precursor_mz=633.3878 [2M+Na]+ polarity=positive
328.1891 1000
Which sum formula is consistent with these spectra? C18H27NO3
Main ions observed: 328.1891 C18H27NNaO3+
Which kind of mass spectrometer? Bruker timsTOF Pro 2
Collision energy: 20 eV
Collision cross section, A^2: 252.4
